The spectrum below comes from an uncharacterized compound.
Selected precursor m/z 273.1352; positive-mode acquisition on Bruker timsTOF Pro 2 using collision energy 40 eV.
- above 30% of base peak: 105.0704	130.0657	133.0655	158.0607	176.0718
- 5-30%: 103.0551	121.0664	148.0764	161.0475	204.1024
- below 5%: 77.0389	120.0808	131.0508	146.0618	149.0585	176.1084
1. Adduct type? [M+H]+
2. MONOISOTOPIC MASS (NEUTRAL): 272.1273
3. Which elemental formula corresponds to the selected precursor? C14H17N4O2+
4. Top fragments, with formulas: 204.1024 C12H14NO2+; 176.0718 C10H10NO2+; 158.0607 C10H8NO+; 148.0764 C9H10NO+; 133.0655 C9H9O+; 130.0657 C9H8N+; 105.0704 C8H9+; 103.0551 C8H7+
5. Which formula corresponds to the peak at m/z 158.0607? C10H8NO+
6. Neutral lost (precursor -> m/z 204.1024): C2H3N3
7. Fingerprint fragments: 77.0389 = phenyl
8. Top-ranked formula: C14H16N4O2
9. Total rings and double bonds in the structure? 9
10. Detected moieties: amide, phenol, benzene ring
11. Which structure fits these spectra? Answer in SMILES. Oc1ccc2c(c1)CN(C(=O)CCn1ccnn1)CC2
